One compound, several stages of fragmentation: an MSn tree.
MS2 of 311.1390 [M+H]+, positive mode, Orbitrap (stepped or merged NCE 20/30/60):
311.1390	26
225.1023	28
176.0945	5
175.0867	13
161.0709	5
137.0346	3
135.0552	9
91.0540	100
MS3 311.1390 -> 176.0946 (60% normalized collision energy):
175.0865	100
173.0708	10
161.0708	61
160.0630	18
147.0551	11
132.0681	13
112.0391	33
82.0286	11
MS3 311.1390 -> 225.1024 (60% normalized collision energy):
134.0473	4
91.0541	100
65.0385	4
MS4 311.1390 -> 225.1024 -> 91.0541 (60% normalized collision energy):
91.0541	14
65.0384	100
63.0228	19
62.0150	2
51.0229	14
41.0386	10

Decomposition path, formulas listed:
C18H19N2O3+ -(C8H7O2)-> C10H12N2O+
C18H19N2O3+ -(C4H6O2)-> C14H13N2O+ -(C7H6N2O)-> C7H7+
1. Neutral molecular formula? C18H18N2O3
2. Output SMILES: Cc1nc2c(OCc3ccccc3)cccn2c(=O)c1CCO
